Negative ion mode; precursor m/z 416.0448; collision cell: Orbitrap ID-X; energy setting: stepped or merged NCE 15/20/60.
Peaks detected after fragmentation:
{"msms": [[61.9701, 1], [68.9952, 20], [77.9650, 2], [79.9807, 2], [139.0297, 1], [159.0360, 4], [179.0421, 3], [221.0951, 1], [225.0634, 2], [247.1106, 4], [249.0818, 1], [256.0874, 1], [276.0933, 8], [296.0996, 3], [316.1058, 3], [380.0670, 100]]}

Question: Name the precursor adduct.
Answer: [M+Cl]-
Question: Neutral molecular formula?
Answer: C17H14F3N3O2S
Question: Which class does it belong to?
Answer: Azoles / Pyrazoles
Question: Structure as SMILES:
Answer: Cc1ccc(-c2cc(C(F)(F)F)nn2-c2ccc(S(N)(=O)=O)cc2)cc1
Question: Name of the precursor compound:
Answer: celecoxib
